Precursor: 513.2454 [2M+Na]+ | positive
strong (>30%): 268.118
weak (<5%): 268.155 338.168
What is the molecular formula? C12H15N5O. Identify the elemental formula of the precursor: C24H30N10NaO2+. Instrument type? Bruker timsTOF Pro 2. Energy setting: 60 eV. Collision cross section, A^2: 214.5.
